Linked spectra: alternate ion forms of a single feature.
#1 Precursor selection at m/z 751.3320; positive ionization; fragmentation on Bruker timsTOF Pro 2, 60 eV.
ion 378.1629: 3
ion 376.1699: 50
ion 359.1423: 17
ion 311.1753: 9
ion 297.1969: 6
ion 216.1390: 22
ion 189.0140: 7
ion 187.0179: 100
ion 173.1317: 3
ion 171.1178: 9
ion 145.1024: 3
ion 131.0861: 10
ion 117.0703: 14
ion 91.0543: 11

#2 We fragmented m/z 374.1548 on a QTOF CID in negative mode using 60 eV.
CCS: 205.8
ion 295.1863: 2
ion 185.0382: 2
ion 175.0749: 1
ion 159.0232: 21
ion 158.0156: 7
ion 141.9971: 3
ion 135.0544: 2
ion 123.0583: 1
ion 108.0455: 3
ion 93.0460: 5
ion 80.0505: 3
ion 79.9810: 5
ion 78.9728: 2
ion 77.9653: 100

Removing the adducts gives 375.1624 from 751.3320 as [2M+H]+; 375.1621 from 374.1548 as [M-H]-.
What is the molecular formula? C19H25N3O3S. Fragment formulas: from the [M-H]- precursor, 159.0232 C5H7N2O2S-, 158.0156 C5H6N2O2S-, 93.0460 C5H5N2-, 79.9810 H2NO2S-, 77.9653 NO2S-. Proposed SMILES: Cn1cc(S(N)(=O)=O)cc1C(=O)N1CCC(CCc2ccccc2)CC1.
